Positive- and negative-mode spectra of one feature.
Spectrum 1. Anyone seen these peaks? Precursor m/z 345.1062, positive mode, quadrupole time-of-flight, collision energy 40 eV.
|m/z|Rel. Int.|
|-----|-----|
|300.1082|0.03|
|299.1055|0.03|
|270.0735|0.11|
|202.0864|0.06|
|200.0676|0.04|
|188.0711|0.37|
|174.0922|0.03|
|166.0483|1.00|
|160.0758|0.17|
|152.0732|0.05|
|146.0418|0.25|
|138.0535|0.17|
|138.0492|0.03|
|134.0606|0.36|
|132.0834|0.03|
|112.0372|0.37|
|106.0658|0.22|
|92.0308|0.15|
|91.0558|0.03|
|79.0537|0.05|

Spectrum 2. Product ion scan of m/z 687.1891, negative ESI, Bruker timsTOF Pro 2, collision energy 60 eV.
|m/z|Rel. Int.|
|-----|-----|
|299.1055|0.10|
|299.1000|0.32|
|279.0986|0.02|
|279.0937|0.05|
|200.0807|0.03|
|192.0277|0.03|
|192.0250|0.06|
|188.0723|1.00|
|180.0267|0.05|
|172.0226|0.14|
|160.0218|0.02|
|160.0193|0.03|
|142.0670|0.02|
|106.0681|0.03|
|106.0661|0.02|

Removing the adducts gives 344.0989 from 345.1062 as [M+H]+, 344.0982 from 687.1891 as [2M-H]-.
Formula	C15H15F3N2O4
Fragments	from the [M+H]+ precursor, 188.0711 C11H10NO2+; 166.0483 C6H7F3NO+; 160.0758 C10H10NO+; 138.0535 C5H7F3N+; 112.0372 C3H5F3N+
Smiles	c1(NC(=O)C2CC(=O)N(CC(F)(F)F)C2)cccc(CC(=O)O)c1
